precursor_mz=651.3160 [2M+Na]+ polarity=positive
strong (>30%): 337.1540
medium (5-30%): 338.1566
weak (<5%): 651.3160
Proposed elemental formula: C18H22N2O3
Instrument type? Bruker timsTOF Pro 2
Energy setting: stepped 20/40/60 eV
CCS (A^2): 246.1
